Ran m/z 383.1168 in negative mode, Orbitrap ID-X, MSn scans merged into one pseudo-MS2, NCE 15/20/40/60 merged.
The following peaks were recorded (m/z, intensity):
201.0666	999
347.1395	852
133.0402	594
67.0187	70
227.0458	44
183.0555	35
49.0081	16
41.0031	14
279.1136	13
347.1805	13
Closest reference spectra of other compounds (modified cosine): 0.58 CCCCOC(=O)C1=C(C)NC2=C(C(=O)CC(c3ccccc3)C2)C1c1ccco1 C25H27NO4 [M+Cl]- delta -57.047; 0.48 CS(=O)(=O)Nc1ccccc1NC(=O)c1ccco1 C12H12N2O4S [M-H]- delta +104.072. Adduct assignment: [M+Cl]-. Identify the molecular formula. C21H20N2O3. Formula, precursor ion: C21H20ClN2O3-. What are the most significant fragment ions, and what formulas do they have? 347.1395 C21H19N2O3-, 201.0666 C11H9N2O2-, 133.0402 C7H5N2O-. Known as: N-{2-[(2-phenylbutanoyl)amino]phenyl}-2-furamide. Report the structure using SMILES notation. CCC(C(=O)Nc1ccccc1NC(=O)c1ccco1)c1ccccc1.
